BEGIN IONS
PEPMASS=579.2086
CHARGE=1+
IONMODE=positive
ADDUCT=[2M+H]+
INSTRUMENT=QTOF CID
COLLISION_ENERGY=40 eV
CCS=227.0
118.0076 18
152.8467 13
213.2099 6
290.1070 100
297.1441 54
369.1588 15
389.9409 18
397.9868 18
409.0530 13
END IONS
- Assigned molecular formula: C13H15N5OS
- double_bond_equivalents: 9
- Putative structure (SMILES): NCC1CCCN1C(=O)c1cnc(-c2ncccn2)s1
- Compound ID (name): 1-{1-[2-(pyrimidin-2-yl)-1,3-thiazole-5-carbonyl]pyrrolidin-2-yl}methanamine
